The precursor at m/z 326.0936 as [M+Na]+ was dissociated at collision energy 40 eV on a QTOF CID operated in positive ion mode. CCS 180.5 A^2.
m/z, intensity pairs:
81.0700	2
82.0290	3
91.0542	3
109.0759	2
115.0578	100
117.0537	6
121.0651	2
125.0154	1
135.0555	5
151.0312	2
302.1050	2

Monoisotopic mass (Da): 303.1041
What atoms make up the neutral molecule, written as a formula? C15H17N3O2S
How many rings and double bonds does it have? 9
2D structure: O=C(OCC1CCSCC1)c1cccc(-n2cccn2)n1
